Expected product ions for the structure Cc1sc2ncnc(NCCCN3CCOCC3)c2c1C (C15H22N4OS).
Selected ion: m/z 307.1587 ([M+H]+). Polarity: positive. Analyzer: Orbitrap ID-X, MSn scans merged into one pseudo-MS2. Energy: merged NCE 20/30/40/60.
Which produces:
{136.0215, 2}
{163.0323, 23}
{179.0512, 3}
{192.0589, 50}
{220.0903, 100}
{307.1586, 30}
